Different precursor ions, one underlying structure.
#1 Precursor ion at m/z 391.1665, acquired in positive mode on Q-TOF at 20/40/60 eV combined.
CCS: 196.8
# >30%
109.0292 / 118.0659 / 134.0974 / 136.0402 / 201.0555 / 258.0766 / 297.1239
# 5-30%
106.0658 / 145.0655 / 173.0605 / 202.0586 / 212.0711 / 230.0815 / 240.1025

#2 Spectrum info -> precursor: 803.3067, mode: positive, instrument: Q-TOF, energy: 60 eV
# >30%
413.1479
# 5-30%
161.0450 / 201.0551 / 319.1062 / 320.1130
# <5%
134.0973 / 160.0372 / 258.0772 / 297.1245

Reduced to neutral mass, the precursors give 390.1592 from 391.1665 as [M+H]+; 390.1587 from 803.3067 as [2M+Na]+.
1. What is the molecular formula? C23H22N2O4
2. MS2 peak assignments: from the [M+H]+ precursor, 258.0766 C14H12NO4+, 201.0555 C12H9O3+, 136.0402 C7H6NO2+, 134.0974 C9H12N+, 109.0292 C6H5O2+
3. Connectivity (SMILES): O=C(NCC(=O)N1CCCc2ccccc21)c1occc1COc1ccccc1
